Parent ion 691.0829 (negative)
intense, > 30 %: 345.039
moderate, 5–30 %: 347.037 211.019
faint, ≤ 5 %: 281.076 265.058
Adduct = [2M-H]-
Formula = C16H14N2O3S2
Smiles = Cc1ccc(NC(=O)c2ccc3sccc3c2)cc1S(N)(=O)=O
Name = N-(4-methyl-3-sulfamoylphenyl)-1-benzothiophene-5-carboxamide
Instrument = Bruker timsTOF Pro 2
Collision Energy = 60 eV
Ccs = 250.9
